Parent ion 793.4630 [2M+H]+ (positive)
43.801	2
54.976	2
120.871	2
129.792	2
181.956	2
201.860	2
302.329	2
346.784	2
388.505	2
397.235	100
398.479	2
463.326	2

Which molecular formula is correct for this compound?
C21H28N6O2
Identify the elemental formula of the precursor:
C42H57N12O4+
Instrument:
Bruker timsTOF Pro 2
Which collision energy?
stepped 20/40/60 eV
CCS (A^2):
281.4
